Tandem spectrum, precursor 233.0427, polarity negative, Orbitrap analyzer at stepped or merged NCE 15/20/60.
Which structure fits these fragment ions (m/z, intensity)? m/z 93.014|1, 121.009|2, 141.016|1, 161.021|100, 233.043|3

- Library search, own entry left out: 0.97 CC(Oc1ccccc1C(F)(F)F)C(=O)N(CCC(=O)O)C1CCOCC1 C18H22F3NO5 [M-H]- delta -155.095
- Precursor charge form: [M-H]-
- Which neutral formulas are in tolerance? C6H8F2N6S (+0.2 ppm), C8H6N6O3 (-0.7 ppm), C10H9F3O3 (-1.7 ppm); 9 CHNOPSFCl formulas within 5 ppm
- Candidate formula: C10H9F3O3
- Identify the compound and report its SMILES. CC(Oc1ccccc1C(F)(F)F)C(=O)O
